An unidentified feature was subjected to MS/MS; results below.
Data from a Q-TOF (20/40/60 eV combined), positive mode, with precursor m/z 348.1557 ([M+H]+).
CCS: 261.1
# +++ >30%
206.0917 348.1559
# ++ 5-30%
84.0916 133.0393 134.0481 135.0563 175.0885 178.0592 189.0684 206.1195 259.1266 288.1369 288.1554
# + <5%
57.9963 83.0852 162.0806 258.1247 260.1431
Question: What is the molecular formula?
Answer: C17H21N3O5
Question: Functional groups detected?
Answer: carboxylic acid; amide; benzene ring; imidazole
Question: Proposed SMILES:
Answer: O=C(NC1(CC(=O)O)CCOCC1)c1ccc2[nH]c(=O)n(CC)c2c1
